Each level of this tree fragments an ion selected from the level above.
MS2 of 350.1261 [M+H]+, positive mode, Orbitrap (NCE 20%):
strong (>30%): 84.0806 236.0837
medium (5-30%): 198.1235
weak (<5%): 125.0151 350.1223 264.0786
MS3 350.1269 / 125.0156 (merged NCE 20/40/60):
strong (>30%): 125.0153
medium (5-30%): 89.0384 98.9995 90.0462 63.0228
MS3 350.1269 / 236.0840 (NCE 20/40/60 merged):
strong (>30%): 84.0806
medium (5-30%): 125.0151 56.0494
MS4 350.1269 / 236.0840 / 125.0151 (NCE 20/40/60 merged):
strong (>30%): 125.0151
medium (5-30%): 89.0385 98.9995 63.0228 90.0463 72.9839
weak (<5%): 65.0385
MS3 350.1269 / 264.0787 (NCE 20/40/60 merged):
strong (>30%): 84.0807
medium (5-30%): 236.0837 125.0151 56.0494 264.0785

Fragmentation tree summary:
C17H21ClN3O3+, minus C10H15N3O3 gives C7H6Cl+
C17H21ClN3O3+, minus C4H6N2O2 gives C13H15ClNO+, minus C6H9NO gives C7H6Cl+
Formula: C17H20ClN3O3
Smiles: COCc1noc(C2CCCCN2C(=O)Cc2ccccc2Cl)n1
